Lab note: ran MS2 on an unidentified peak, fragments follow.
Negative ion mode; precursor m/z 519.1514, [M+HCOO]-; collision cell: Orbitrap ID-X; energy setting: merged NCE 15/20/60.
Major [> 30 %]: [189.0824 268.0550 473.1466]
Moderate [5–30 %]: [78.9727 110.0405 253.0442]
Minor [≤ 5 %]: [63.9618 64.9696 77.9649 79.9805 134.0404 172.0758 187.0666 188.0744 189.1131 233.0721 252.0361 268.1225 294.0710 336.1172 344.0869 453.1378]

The [M+HCOO]- assignment implies a neutral mass of 519.1514 - 44.9982 = 474.1532 Da.
Taking C23H24F2N4O3S from the 174 candidates at 5 ppm (-1.1 ppm error, RDBE 13).
Fragment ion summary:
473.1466 C23H23F2N4O3S-, loss of formic acid from the adduct (CH2O2)
110.0405 C6H5FN-, loss of C18H20FN3O5S
78.9727 HNO2S-, loss of C24H24F2N3O3
Fragments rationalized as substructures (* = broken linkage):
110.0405 *Nc1ccccc1F
Hence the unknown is c1cc(F)ccc1-n1nc(C)c(S(=O)(=O)N2CCC(C(=O)Nc3ccccc3F)CC2)c1C, corresponding to C23H24F2N4O3S.
